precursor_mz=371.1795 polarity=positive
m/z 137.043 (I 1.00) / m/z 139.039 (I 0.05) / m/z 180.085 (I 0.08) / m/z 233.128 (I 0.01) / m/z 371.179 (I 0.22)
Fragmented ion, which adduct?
[M+H]+
Candidate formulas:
C15H32Cl2N4S (-0.7 ppm), C21H26N2O2S (+2.0 ppm), C15H26ClF3N4O (-6.8 ppm), C21H23FN2O3 (+8.0 ppm), C26H26S (-8.9 ppm); 76 CHNOPSFCl formulas within 10 ppm
Suggest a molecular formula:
C21H26N2O2S
Which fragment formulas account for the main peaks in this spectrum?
180.085 C10H14NS+; 137.043 C8H9S+
Groups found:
amide, methoxy, tertiary amine, thioether, benzene ring
Predicted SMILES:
COc1ccc2c(c1)CCCN2C(=O)CN(C)Cc1ccc(SC)cc1
Instrument:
Bruker timsTOF Pro 2
Energy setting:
20 eV
CCS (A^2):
191.2
